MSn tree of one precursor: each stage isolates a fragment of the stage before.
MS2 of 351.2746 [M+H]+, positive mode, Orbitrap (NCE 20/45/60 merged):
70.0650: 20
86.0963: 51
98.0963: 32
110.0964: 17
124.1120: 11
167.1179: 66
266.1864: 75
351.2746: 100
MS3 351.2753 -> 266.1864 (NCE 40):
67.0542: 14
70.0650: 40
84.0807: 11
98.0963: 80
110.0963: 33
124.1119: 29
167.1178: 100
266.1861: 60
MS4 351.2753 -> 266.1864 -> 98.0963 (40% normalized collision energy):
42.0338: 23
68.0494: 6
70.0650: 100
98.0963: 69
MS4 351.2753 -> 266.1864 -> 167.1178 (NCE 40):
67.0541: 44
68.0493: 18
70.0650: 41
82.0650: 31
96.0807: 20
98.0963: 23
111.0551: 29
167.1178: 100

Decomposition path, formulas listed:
C19H35N4O2+ -(C5H11N)-> C14H24N3O2+ -(C8H12N2O2)-> C6H12N+
C19H35N4O2+ -(C5H11N)-> C14H24N3O2+ -(C5H9NO)-> C9H15N2O+
Q: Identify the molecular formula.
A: C19H34N4O2
Q: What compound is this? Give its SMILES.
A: CN1C2CCC1CN(C(=O)C(=O)NCC(C)(C)N1CCCCC1)CC2
